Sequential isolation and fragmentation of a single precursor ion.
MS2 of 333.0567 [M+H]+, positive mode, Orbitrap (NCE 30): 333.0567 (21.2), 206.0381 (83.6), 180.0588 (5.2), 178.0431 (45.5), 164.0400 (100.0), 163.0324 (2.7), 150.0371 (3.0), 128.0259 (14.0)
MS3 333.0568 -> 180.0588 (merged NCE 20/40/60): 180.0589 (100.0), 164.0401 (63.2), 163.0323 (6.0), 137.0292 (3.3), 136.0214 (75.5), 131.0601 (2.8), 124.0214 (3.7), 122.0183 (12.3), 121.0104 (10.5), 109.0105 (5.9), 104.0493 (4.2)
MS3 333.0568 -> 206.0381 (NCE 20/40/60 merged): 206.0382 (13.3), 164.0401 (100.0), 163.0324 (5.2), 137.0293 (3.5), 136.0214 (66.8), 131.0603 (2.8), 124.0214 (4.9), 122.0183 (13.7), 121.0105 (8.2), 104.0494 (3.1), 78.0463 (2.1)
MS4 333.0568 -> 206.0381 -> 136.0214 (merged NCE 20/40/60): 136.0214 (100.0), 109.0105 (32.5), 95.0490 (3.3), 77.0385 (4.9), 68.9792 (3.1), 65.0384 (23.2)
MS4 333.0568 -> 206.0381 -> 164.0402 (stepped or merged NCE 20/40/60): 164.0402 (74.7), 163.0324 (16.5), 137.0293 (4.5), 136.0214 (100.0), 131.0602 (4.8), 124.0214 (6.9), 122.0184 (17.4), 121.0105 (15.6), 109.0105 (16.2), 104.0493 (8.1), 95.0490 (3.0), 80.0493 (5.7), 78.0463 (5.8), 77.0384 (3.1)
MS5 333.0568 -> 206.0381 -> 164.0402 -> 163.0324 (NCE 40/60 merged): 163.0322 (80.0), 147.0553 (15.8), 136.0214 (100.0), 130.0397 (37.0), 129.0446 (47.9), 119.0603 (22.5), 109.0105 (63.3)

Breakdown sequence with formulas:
C15H14ClN4OS+ -(C7H4ClNO)-> C8H10N3S+
C15H14ClN4OS+ -(C6H6ClN)-> C9H8N3OS+ -(CNO)-> C8H8N2S+ -(H)-> C8H7N2S+
1. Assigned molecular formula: C15H13ClN4OS
2. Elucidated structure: Cn1c(=NNC(=O)Nc2ccc(Cl)cc2)sc2ccccc21
